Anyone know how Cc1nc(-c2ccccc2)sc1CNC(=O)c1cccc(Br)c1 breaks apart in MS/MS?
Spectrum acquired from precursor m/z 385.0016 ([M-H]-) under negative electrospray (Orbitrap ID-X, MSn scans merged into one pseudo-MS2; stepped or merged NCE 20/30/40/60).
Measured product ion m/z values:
# major (> 30 %)
41.9983 [CNO-] 70.9958 78.9187 [Br-] 197.9553 [C7H5BrNO-] 385.0010 [C18H14BrN2OS-]
# moderate (5–30 %)
126.0017 174.0377 [C10H8NS-] 254.9485 281.9590
# minor (≤ 5 %)
263.9486
